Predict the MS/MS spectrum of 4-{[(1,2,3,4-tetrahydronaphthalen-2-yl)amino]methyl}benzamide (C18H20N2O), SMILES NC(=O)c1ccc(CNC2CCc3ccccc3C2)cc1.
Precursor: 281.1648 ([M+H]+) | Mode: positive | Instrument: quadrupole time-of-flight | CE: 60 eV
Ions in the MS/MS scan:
DOMINANT (over 30%): [91.055 [C7H7+], 106.066 [C7H8N+]]
INTERMEDIATE (5 to 30%): [116.063 [C9H8+], 115.055 [C9H7+], 131.086 [C10H11+], 77.039 [C6H5+], 129.071 [C10H9+], 79.055 [C6H7+], 128.063 [C10H8+]]
MINOR (up to 5%): [89.039 [C7H5+]]
CCS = 173.2
